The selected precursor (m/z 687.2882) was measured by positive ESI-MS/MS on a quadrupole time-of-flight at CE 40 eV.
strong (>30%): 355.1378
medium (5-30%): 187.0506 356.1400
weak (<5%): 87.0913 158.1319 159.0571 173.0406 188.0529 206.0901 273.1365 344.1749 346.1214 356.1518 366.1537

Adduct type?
[2M+Na]+
Give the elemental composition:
C16H20N4O4
Inferred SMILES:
Cc1noc(C2C(C)OCCN2C(=O)Cn2cccc(C)c2=O)n1
